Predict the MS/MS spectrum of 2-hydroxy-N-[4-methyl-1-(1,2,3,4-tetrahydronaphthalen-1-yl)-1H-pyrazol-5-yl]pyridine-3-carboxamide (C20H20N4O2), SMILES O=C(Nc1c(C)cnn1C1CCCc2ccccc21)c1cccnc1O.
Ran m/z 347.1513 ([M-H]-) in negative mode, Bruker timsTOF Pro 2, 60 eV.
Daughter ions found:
96.0566	100	C4H6N3-
94.0302	74	C5H4NO-
122.0363	40	C5H4N3O-
119.0250	23	C6H3N2O-
137.0351	22	C6H5N2O2-
160.0519	18
215.0585	14	C10H7N4O2-
92.0133	12	C5H2NO-
93.0219	11
95.0489	10
171.0666	7	C9H7N4-
106.0407	5	C5H4N3-
162.0305	5
173.0811	5	C9H9N4-
172.0527	4
91.0298	3	C5H3N2-
217.0781	3
121.0150	2
